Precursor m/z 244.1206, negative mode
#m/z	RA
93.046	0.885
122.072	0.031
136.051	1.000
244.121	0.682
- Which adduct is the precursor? [M-H]-
- Formula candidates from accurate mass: C12H15N5O (+0.9 ppm), C12H23NS2 (+2.8 ppm), C10H20N3O2P (-5.9 ppm), C6H17F2N5O3 (-8.4 ppm); 8 CHNOPSFCl formulas within 10 ppm
- Provide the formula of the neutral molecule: C12H15N5O
- Ring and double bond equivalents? 8
- What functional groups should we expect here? amide; pyrazole; pyrimidine
- Proposed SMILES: Cc1ncncc1C(=O)NCc1cnn(C)c1C
- Instrument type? Bruker timsTOF Pro 2
- Which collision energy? 20 eV
- CCS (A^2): 158.9
